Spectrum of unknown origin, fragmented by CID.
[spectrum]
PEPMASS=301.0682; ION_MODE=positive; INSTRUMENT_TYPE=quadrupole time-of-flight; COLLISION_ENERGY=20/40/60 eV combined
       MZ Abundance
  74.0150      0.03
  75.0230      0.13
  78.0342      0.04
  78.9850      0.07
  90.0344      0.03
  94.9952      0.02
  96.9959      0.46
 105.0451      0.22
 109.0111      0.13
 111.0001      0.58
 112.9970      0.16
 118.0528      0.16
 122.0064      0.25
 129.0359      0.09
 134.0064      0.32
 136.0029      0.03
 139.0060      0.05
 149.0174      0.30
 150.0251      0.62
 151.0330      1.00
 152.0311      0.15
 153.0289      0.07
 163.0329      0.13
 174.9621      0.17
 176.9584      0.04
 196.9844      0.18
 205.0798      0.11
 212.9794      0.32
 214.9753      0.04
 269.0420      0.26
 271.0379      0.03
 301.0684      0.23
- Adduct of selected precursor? [M+H]+
- Assigned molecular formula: C12H16N2O3S2
- Compound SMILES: CCC(CS(=O)(=O)Nc1nsc2ccccc12)OC
